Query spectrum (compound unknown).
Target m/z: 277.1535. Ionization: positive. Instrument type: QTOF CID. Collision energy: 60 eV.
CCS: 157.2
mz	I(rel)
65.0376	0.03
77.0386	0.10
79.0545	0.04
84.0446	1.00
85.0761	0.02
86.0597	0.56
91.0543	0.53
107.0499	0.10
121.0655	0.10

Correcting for [M+H]+, the parent compound comes out at 277.1535 - 1.0073 = 276.1462 Da.
formula_candidates=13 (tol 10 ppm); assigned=C15H20N2O3; error=-4.2 ppm; rdbe=7
Assign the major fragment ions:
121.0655 C8H9O+, loss of C7H12N2O2
107.0499 C7H7O+, loss of C8H14N2O2
91.0543 C7H7+, loss of C8H14N2O3
86.0597 C4H8NO+, loss of C11H13NO2
84.0446 C4H6NO+, loss of C11H15NO2
79.0545 C6H7+, loss of C9H14N2O3
77.0386 C6H5+, loss of C9H16N2O3; phenyl
Fragment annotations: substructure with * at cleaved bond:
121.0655 *COc1ccccc1C
107.0499 *Oc1ccccc1C
91.0543 *c1ccccc1C
86.0597 *C1CCC(=O)N1
The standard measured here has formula C15H20N2O3 and structure Cc1ccccc1OCC(C)NC(=O)C1CCC(=O)N1.
